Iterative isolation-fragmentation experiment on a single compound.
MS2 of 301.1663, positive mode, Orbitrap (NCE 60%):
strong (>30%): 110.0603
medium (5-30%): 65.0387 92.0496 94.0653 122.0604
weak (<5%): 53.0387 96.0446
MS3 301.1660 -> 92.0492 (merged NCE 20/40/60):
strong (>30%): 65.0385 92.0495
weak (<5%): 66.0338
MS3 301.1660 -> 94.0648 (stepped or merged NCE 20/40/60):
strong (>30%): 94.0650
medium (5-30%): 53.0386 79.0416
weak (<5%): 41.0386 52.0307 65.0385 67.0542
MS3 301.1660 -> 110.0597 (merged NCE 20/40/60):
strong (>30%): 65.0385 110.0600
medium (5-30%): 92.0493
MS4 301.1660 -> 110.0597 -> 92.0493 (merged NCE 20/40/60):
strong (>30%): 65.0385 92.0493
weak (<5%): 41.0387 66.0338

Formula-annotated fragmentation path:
C16H21N4O2+ -(C10H15N3O2)-> C6H6N+
C16H21N4O2+ -(C10H13N3O2)-> C6H8N+
C16H21N4O2+ -(C10H13N3O)-> C6H8NO+ -(H2O)-> C6H6N+
- Ionization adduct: [M+H]+
- What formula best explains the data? C16H20N4O2
- Write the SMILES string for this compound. COc1ncccc1CN(C)C(=O)c1n[nH]c2c1CCCC2
- Substance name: N-[(2-METHOXYPYRIDIN-3-YL)METHYL]-N-METHYL-4,5,6,7-TETRAHYDRO-1H-INDAZOLE-3-CARBOXAMIDE
